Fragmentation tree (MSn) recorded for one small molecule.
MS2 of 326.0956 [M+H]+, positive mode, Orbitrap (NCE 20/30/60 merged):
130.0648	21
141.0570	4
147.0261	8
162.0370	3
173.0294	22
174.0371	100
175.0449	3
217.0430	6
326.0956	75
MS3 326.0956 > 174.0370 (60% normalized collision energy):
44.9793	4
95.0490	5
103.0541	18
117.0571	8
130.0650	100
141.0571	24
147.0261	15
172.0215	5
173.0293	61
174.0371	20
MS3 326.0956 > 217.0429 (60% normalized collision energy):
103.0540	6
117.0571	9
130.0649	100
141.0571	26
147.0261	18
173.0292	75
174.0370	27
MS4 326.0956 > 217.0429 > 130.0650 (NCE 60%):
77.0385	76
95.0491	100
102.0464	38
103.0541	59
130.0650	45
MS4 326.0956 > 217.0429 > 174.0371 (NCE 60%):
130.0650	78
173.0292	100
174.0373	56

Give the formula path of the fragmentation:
C17H16N3O2S+ -(C7H8N2O2)-> C10H8NS+
C17H16N3O2S+ -(C6H7NO)-> C11H9N2OS+ -(CHNO)-> C10H8NS+
FORMULA: C17H15N3O2S
SMILES: O=C(NCc1cccnc1-c1cccs1)c1cc(C2CC2)on1
